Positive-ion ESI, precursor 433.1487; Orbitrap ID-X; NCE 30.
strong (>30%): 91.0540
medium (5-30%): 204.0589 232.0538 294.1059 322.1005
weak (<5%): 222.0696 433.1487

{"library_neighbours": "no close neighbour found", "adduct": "[M+H]+", "formula": "C24H21FN4OS", "groups": "amide; thioether; benzene ring; aryl fluoride", "smiles": "O=C(CSc1nnc(Cc2ccccc2)n1Cc1ccccc1)Nc1ccc(F)cc1"}
